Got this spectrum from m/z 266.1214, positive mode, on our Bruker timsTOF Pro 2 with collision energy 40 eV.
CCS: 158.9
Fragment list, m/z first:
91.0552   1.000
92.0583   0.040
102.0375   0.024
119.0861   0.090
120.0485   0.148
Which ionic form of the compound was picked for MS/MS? [M+H]+
Enter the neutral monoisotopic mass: 265.1136
Calculated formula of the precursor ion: C14H20NO2S+
What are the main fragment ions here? 120.0485 C4H10NOS+, 119.0861 C9H11+, 91.0552 C7H7+
Deduce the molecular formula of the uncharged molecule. C14H19NO2S
Functional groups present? amide, benzene ring
Translate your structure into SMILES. CCC(C(=O)N1CCS(=O)CC1)c1ccccc1
